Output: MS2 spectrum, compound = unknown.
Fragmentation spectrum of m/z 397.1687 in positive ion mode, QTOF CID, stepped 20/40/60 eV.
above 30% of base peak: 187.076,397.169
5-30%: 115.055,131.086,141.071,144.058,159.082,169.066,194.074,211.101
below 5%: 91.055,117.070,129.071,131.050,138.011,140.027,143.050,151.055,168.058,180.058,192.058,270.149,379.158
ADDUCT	[M+H]+
FORMULA	C23H25ClN2O2
RDBE	12
SMILES	O=C(NCC1CCN(c2ccccc2Cl)C1)C1CC12CCOc1ccccc12
